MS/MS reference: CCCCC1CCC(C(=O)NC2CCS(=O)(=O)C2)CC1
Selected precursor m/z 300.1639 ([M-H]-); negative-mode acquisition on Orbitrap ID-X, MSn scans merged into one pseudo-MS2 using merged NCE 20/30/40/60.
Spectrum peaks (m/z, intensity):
- above 30% of base peak: 41.9984, 63.9620, 78.9855, 182.1551, 300.1633
- 5-30%: 208.1705, 224.1656, 236.2020
- below 5%: 64.9699, 69.0345, 74.9907, 117.0014
